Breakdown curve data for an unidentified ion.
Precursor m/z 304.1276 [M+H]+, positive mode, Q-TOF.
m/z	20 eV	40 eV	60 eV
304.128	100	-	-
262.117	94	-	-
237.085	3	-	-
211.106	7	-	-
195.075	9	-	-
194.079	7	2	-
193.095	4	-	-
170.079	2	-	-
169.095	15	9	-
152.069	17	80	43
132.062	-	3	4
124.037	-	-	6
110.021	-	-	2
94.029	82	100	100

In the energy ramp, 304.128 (C13H17F3N3O2+) starts as the base peak and 94.029 (C5H4NO+) ends as it.
FRAGMENTS	262.117 C11H15F3N3O+, 169.095 C6H12F3N2+, 152.069 C6H9F3N+, 94.029 C5H4NO+
FORMULA	C13H16F3N3O2
SMILES	CC(=O)N1CC(NC(=O)c2ccc[nH]2)CCC1C(F)(F)F
